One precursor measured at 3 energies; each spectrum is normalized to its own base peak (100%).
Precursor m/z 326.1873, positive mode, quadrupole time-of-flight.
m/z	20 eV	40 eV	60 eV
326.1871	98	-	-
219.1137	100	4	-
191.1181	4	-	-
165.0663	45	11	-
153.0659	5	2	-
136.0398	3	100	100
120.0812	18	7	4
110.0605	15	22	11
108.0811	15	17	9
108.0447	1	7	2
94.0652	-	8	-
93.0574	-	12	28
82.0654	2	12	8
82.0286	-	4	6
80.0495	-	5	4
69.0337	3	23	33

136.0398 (C7H6NO2+) becomes the base peak at high energy, while 219.1137 (C12H15N2O2+) holds that role at low energy.
Question: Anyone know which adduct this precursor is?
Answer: [M+H]+
Question: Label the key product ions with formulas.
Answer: 219.1137 C12H15N2O2+; 165.0663 C8H9N2O2+; 136.0398 C7H6NO2+; 120.0812 C8H10N+; 110.0605 C6H8NO+; 108.0811 C7H10N+; 93.0574 C6H7N+; 82.0654 C5H8N+
Question: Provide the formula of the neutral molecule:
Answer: C19H23N3O2
Question: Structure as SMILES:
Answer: c1(C(=O)N2CCC(N(C)c3ccccc3)CC2)cc(C2CC2)on1
Question: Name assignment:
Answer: 1-(5-cyclopropyl-1,2-oxazole-3-carbonyl)-N-methyl-N-phenylpiperidin-4-amine
